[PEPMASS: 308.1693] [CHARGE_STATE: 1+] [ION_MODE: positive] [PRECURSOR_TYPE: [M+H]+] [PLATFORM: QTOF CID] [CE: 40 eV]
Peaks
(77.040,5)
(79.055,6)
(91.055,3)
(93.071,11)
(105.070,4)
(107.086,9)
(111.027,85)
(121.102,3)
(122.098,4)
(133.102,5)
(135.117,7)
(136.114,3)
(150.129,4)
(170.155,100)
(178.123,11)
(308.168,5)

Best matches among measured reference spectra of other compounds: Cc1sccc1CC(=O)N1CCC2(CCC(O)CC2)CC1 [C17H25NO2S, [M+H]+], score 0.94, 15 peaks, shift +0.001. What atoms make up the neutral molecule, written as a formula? C17H25NO2S. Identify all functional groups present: amide, alcohol, piperidine, thiophene. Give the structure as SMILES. CC(C(=O)N1CCC2(CCC(O)CC2)CC1)c1ccsc1.
